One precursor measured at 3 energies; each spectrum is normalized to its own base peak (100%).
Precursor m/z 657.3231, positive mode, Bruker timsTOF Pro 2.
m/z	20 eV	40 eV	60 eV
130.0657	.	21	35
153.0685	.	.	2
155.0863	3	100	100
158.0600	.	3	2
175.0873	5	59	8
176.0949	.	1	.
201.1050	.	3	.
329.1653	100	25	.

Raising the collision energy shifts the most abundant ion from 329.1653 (C22H21N2O+) to 155.0863 (C12H11+).
- Note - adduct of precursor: [2M+H]+
- Determine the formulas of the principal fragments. 329.1653 C22H21N2O+; 175.0873 C10H11N2O+; 155.0863 C12H11+; 130.0657 C9H8N+
- What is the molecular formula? C22H20N2O
- Report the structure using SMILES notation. CC(NC(=O)Cc1c[nH]c2ccccc12)c1ccc2ccccc2c1
